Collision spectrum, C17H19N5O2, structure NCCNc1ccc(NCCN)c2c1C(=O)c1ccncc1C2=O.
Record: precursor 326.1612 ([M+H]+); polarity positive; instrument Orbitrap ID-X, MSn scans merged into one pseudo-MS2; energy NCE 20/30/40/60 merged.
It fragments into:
44.049,22
158.084,45
222.066,29
250.061,42
251.069,26
252.076,53
266.092,100
292.108,71
